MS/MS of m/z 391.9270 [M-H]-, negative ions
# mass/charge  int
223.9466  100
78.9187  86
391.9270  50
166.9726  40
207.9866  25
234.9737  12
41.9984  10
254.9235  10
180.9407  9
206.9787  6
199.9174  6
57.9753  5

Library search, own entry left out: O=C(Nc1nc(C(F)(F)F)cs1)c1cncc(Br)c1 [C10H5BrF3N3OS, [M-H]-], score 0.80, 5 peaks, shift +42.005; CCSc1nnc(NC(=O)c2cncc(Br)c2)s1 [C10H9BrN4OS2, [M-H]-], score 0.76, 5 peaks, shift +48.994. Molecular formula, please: C15H9BrClN3OS. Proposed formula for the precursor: C15H8BrClN3OS-. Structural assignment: O=C(Nc1nc(-c2ccc(Cl)cc2)cs1)c1cncc(Br)c1. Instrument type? Orbitrap ID-X, MSn scans merged into one pseudo-MS2. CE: NCE 20/40/45/60 merged.
